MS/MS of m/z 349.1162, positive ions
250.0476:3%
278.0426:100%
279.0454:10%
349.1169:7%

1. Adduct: [M+H]+
2. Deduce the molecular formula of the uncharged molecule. C16H20N4OS2
3. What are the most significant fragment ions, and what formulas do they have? 278.0426 C12H12N3OS2+
4. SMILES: Nc1nc(SCC(=O)NCC2CC2)nc2sc3c(c12)CCCC3
5. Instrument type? Bruker timsTOF Pro 2
6. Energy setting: 20 eV
7. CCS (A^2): 186.4
